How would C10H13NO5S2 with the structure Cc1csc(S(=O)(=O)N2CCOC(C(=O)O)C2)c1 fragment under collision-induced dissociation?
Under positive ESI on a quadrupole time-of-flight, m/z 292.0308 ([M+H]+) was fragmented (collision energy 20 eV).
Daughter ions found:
strong (>30%): 84.0452 144.9779 160.9732 246.0256
